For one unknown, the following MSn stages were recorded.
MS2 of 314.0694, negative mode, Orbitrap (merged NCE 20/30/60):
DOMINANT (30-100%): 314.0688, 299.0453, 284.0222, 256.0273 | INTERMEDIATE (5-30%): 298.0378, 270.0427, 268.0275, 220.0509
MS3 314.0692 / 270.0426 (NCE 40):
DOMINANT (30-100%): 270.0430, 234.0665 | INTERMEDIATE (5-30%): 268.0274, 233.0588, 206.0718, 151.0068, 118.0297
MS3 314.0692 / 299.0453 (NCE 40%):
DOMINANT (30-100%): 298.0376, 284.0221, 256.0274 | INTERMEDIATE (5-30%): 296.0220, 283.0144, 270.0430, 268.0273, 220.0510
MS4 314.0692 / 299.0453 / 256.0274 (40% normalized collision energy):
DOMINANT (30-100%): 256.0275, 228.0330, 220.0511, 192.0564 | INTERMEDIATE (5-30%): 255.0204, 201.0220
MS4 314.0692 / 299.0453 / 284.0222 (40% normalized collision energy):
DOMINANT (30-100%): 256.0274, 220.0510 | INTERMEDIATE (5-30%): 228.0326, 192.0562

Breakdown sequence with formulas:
C16H13ClN3O2-, minus C2H4O gives C14H9ClN3O-
C16H13ClN3O2-, minus CH3 gives C15H10ClN3O2-, minus C2H3O gives C13H7ClN3O-
C16H13ClN3O2-, minus CH3 gives C15H10ClN3O2-, minus CH3 gives C14H7ClN3O2-
{"adduct": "[M-H]-", "formula": "C16H14ClN3O2", "smiles": "c1c(OC)c(OC)cc2c(Nc3cccc(Cl)c3)ncnc12", "name": "Tyrphostin"}
